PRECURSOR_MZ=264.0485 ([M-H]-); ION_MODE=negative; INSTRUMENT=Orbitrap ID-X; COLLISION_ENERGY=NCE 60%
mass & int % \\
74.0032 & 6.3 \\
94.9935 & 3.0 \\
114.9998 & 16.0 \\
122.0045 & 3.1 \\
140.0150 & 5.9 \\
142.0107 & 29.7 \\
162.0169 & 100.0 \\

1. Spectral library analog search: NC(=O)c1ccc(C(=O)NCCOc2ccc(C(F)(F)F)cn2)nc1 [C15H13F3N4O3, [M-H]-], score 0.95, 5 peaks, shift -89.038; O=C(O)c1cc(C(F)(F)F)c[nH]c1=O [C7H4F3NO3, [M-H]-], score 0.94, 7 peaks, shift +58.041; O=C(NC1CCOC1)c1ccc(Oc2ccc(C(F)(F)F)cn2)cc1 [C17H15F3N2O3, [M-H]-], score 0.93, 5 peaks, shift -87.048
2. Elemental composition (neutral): C10H10F3NO4
3. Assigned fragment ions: 162.0169 C6H3F3NO-, 142.0107 C6H2F2NO-, 74.0032 C5N-
4. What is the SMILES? CC(O)(Cn1cc(C(F)(F)F)ccc1=O)C(=O)O
